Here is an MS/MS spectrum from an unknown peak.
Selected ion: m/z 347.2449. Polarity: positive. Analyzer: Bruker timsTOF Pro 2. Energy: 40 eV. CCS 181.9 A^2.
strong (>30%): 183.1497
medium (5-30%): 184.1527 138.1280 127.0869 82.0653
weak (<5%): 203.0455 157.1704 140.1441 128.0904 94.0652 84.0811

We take [M+H]+, so the intact neutral weighs 347.2449 - 1.0073 = 346.2376 Da.
10 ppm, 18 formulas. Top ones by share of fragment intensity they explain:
C16H31FN4O3 -1.1 ppm, 90%
C19H30N4O2 +2.2 ppm, 90%
C17H35N2O3P -2.6 ppm, 90%
Parsimony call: C19H30N4O2 (+2.2 ppm, RDBE 7) beats C16H31FN4O3, which covers the fragments equally but needs more heteroatom kinds.
Assigned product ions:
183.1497 C10H19N2O+, loss of C9H12N2O
138.1280 C9H16N+, loss of C10H15N3O2
127.0869 C6H11N2O+, loss of C13H20N2O
94.0652 C6H8N+, loss of C13H23N3O2
82.0653 C5H8N+, loss of C14H23N3O2
Substructure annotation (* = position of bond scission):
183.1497 *C(=O)NCC1CCN(CC(C)C)C1
138.1280 *CC1CCN(CC(C)C)C1
127.0869 *C(=O)NCC1CCN(*)C1
94.0652 *Nc1ccccc1
Compound: CC(C)CN1CCC(CNC(=O)NCCC(=O)Nc2ccccc2)C1; Formula: C19H30N4O2
